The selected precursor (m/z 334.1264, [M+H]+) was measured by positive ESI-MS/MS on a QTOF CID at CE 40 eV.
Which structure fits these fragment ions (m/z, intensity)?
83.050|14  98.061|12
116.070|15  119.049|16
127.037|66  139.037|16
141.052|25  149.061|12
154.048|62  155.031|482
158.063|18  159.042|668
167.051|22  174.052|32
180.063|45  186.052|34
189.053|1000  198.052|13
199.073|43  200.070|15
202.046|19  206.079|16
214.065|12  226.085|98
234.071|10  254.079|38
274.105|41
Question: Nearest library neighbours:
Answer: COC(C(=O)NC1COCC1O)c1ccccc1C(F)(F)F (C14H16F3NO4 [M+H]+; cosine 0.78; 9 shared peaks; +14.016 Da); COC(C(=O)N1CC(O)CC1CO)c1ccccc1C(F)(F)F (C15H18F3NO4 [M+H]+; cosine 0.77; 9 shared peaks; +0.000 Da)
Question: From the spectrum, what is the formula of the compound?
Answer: C15H18F3NO4
Question: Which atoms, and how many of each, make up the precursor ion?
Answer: C15H19F3NO4+
Question: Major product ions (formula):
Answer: 274.105 C13H15F3NO2+; 254.079 C13H11F3NO+; 226.085 C14H12NO2+; 189.053 C9H8F3O+; 159.042 C8H6F3+
Question: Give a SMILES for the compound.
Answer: COC(C(=O)NC1COCCC1O)c1ccccc1C(F)(F)F
